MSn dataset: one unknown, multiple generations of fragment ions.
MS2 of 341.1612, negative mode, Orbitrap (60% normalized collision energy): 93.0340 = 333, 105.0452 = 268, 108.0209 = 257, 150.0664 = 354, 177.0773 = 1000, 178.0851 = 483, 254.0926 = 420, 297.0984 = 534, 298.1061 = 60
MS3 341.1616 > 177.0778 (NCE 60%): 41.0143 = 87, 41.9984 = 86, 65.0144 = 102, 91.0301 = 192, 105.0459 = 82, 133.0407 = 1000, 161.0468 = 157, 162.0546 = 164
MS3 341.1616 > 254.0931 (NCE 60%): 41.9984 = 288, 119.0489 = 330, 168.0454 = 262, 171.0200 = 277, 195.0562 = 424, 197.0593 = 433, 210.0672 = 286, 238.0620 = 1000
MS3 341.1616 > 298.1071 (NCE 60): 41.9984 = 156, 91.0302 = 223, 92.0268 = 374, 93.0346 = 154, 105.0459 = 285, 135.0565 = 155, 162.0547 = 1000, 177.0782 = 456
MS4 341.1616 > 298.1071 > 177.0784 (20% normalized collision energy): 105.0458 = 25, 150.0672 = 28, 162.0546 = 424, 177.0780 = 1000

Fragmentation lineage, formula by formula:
C18H21N4O3- -(C10H12O2)-> C8H9N4O-
C18H21N4O3- -(C4H9NO)-> C14H12N3O2-
C18H21N4O3- -(C3H7)-> C15H14N4O3- -(C7H5O2)-> C8H9N4O-
1. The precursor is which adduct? [M-H]-
2. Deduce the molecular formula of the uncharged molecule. C18H22N4O3
3. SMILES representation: CC(C)Oc1ccc(C(=O)Nc2nn(C)c3c2C(C)CC(=O)N3)cc1
